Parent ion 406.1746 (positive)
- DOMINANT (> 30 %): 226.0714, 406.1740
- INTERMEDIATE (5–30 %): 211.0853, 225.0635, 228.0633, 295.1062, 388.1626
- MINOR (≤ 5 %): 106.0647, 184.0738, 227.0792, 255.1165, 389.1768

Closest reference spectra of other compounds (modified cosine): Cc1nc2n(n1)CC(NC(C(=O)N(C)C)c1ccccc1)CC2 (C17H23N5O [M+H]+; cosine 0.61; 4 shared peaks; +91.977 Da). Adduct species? [M+Na]+. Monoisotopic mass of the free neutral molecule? 383.1845. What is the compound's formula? C21H25N3O4. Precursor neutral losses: H2O (water) to 388.1626. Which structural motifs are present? amide, benzene ring, piperidine, furan. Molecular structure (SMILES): CCNC(=O)c1ccc(CNC(=O)C2CCCCN2C(=O)c2ccco2)cc1. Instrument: Bruker timsTOF Pro 2. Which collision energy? 40 eV. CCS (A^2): 190.7.
